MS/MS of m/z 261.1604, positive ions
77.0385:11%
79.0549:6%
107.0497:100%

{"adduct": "[M+H]+", "formula": "C15H20N2O2", "fragments": "107.0497 C7H7O+; 79.0549 C6H7+; 77.0385 C6H5+", "smiles": "N(Cc1cccc(O)c1)(CC1CC1)C(=O)NC1CC1", "instrument": "Bruker timsTOF Pro 2", "collision_energy": "40 eV"}
